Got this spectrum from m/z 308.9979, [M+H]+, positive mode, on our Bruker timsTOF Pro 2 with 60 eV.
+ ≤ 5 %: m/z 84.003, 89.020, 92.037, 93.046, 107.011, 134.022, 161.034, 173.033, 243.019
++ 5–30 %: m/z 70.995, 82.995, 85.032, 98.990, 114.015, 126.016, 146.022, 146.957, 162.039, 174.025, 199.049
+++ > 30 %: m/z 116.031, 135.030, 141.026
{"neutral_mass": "307.9901", "formula": "C10H7F3N2O2S2", "precursor_ion": "C10H8F3N2O2S2+", "fragments": "146.957 C4H3O2S2+; 146.022 C6H3F3N+; 92.037 C5H4N2+; 82.995 C4H3S+", "smiles": "O=S(=O)(Nc1cc(C(F)(F)F)ccn1)c1cccs1", "name": "N-[4-(trifluoromethyl)pyridin-2-yl]thiophene-2-sulfonamide"}
